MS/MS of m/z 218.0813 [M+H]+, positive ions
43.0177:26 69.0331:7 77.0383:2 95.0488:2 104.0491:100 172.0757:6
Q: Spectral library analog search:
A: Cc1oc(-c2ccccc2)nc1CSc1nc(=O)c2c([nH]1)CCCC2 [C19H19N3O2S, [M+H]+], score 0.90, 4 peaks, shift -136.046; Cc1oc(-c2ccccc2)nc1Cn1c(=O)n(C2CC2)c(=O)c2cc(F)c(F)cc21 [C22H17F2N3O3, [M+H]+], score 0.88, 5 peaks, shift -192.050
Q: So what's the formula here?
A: C12H11NO3
Q: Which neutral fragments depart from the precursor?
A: CH2O2 (formic acid (or H2O + CO)) to 172.0757
Q: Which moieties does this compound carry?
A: carboxylic acid; benzene ring
Q: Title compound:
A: 2-(5-methyl-2-phenyl-1,3-oxazol-4-yl)acetic acid
Q: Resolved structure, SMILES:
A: c1ccccc1-c1nc(CC(=O)O)c(C)o1
Q: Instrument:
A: Orbitrap ID-X
Q: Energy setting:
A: 60% (normalized)
